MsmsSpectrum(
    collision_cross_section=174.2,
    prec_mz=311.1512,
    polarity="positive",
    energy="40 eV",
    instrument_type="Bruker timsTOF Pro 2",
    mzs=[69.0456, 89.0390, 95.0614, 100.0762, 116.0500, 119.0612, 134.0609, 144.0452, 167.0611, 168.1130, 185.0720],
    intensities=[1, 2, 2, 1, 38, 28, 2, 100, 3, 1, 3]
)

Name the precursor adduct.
[M+H]+
Best-fit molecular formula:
C17H18N4O2
Major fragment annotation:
185.0720 C11H9N2O+; 167.0611 C11H7N2+; 144.0452 C9H6NO+; 119.0612 C7H7N2+; 116.0500 C8H6N+
Output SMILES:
c1(C2CC(OC)CN2C(=O)c2cccc3cc[nH]c23)ncc[nH]1
